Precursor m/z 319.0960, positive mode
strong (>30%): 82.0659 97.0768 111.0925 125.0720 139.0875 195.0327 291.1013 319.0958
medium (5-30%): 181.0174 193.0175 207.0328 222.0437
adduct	[M+H]+
formula	C15H15ClN4O2
precursor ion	C15H16ClN4O2+
fragments	195.0327 C9H8ClN2O+, 139.0875 C7H11N2O+, 111.0925 C6H11N2+
rdbe	10
smiles	O=C1CN(Cc2nc3ccc(Cl)cc3c(=O)[nH]2)CC2(CC2)N1
instrument	Bruker timsTOF Pro 2
collision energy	20/40/60 eV combined
ccs	174.5
